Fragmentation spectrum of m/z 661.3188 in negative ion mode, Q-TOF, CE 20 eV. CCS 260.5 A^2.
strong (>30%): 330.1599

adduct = [2M-H]-
formula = C16H21N5O3
precursor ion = C32H41N10O6-
